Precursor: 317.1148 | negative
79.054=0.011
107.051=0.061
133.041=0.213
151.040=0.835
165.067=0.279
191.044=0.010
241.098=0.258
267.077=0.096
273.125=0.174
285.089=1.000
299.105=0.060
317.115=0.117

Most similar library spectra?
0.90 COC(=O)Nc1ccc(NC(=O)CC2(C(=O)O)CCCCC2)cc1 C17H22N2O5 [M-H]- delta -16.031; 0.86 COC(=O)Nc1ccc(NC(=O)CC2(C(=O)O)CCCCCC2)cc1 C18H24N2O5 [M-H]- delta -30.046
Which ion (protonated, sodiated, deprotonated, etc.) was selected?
[M-H]-
What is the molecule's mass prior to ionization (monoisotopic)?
318.1216
Which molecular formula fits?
C16H18N2O5
Precursor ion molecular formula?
C16H17N2O5-
Structural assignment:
COC(=O)Nc1cccc(NC(=O)C2CC=CCC2C(=O)O)c1
Instrument:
Bruker timsTOF Pro 2
CE:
20 eV
Collision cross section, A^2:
180.6
